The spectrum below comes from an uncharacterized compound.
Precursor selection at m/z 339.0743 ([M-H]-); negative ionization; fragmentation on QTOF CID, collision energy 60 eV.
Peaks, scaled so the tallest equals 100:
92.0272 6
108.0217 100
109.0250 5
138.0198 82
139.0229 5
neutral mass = 340.0808
formula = C16H12N4O5
groups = amide, nitro, benzene ring
smiles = O=C(COc1ccc([N+](=O)[O-])cc1)Nc1nonc1-c1ccccc1
